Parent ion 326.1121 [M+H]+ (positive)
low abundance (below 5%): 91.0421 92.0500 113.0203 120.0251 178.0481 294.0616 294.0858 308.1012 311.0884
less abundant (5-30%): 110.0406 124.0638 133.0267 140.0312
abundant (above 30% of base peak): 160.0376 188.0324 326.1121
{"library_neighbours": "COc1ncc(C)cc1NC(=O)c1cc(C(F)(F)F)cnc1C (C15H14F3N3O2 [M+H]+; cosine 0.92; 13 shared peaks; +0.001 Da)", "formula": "C15H14F3N3O2", "precursor_ion": "C15H15F3N3O2+", "fragments": "188.0324 C8H5F3NO+, 160.0376 C7H5F3N+", "smiles": "COc1ncc(C)cc1NC(=O)c1ccc(C(F)(F)F)nc1C", "instrument": "Bruker timsTOF Pro 2", "collision_energy": "stepped 20/40/60 eV"}
